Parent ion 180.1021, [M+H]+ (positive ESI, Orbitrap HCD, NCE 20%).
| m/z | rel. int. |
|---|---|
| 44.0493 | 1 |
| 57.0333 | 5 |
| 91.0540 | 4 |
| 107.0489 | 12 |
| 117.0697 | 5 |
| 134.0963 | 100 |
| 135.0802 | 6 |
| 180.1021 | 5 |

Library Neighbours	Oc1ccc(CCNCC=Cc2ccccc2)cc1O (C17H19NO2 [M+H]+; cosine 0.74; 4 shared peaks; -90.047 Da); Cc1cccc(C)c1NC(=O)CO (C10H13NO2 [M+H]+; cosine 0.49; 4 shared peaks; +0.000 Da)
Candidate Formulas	C10H13NO2 (+1.1 ppm)
Formula	C10H13NO2
Neutral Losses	CH2O2 (formic acid (or H2O + CO)) to 134.0963
Diagnostic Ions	91.0540 = benzyl/tropylium
Class	Phenylpropanoids and polyketides / Phenylpropanoic acids
Smiles	CC(c1ccccc1)C(N)C(=O)O
Name	2-amino-3-phenylbutanoic acid
